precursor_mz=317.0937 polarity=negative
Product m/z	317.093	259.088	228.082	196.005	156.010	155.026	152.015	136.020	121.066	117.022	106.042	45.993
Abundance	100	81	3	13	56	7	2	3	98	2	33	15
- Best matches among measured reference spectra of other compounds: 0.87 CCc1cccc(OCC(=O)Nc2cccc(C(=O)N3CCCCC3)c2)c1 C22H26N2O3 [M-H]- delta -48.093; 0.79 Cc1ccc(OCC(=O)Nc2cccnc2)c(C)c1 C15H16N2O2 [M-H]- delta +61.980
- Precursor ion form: [M-H]-
- Provide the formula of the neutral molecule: C16H15FN2O4
- Canonical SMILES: CCc1ccc(OCC(=O)Nc2ccc(F)c([N+](=O)[O-])c2)cc1
- Instrument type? Orbitrap ID-X
- Which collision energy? stepped or merged NCE 20/30/60
